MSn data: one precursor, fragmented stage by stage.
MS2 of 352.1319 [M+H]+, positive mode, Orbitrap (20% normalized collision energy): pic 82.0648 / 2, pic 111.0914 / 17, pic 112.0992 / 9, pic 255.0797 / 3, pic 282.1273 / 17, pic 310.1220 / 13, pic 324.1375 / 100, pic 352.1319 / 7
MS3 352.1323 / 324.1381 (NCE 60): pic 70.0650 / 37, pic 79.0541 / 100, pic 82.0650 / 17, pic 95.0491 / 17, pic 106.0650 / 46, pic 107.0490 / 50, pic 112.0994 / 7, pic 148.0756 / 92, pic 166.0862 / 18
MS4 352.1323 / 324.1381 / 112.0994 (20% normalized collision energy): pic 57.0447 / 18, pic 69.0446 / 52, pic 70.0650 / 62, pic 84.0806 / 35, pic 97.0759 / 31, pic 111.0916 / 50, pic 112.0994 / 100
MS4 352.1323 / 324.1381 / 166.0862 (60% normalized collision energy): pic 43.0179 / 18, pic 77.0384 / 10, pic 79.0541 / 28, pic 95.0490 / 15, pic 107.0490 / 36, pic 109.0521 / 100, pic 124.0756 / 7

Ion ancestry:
C16H22N3O4S+, minus CO gives C15H22N3O3S+, minus C9H10NO3S gives C6H12N2+
Formula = C16H21N3O4S
Smiles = CC(=O)Nc1cc(S(=O)(=O)N2CCN(C3CC3)C(=O)C2)ccc1C
